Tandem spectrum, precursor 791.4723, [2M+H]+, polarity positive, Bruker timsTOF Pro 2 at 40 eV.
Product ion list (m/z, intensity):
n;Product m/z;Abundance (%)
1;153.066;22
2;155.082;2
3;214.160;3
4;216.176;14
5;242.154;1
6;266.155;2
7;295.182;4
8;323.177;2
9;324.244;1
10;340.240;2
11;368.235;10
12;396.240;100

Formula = C22H29N5O2
Rdbe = 11
Smiles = CN(C)C(=O)Cn1cc(C(=O)N2CCCC3(CCCCc4ccccc43)C2)nn1
